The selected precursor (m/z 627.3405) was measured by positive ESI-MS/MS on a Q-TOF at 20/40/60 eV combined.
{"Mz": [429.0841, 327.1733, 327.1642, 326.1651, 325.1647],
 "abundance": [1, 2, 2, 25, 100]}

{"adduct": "[2M+Na]+", "formula": "C16H22N4O2", "precursor_ion": "C32H44N8NaO4+", "fragments": "325.1647 C16H22N4NaO2+"}
